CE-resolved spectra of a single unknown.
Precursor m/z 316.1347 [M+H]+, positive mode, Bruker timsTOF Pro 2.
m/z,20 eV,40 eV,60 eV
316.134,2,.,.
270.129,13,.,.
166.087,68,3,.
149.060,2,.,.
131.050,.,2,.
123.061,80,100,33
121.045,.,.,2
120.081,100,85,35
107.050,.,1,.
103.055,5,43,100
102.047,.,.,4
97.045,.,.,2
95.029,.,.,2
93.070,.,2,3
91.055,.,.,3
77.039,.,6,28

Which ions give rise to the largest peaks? 270.129 C17H17FNO+, 123.061 C8H8F+, 103.055 C8H7+, 77.039 C6H5+
So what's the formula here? C18H18FNO3
SMILES: CC(C(=O)NC(Cc1ccccc1)C(=O)O)c1ccccc1F
